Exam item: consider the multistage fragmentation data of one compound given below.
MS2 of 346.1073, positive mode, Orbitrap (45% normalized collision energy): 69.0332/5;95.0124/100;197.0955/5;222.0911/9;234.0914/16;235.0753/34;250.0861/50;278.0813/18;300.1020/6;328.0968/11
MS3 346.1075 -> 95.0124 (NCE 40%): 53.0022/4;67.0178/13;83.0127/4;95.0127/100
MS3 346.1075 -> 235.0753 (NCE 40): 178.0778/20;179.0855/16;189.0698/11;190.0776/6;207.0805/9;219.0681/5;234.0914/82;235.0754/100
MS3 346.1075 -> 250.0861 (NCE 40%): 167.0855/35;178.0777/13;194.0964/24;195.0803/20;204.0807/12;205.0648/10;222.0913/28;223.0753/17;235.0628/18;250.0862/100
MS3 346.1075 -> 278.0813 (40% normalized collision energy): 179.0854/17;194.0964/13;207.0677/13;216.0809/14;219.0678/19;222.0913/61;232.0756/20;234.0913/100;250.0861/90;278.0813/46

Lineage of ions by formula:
C21H16NO4+ -(C16H13NO2)-> C5H3O2+
C21H16NO4+ -(C5H5NO2)-> C16H11O2+
C21H16NO4+ -(C5H4O2)-> C16H12NO2+
C21H16NO4+ -(C4H4O)-> C17H12NO3+
1. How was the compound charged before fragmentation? [M+H]+
2. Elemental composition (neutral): C21H15NO4
3. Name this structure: N-[3-methyl-4-(2-oxo-2H-chromen-3-yl)phenyl]-2-furamide
4. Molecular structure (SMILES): Cc1cc(NC(=O)c2ccco2)ccc1-c1cc2ccccc2oc1=O
